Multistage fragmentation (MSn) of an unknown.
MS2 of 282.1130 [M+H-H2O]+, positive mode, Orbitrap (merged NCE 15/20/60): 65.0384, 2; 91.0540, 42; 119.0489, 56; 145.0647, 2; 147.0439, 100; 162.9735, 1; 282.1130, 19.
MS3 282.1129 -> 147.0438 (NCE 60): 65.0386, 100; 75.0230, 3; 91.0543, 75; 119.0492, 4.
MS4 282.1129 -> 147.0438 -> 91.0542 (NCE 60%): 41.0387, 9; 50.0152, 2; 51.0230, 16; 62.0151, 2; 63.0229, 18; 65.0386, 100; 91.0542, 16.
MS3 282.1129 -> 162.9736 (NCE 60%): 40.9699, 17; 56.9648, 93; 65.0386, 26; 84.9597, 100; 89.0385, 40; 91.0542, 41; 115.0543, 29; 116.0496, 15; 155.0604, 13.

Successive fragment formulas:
C17H16NO3+ -(C8H9NO)-> C9H7O2+ -(C2O2)-> C7H7+
{"formula": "C17H17NO4", "class": "Cinnamic acids and derivatives / Hydroxycinnamic acids and derivatives", "name": "N-trans-p-Coumaroyloctopamine", "smiles": "O=C(C=Cc1ccc(O)cc1)NCC(O)c1ccc(O)cc1"}
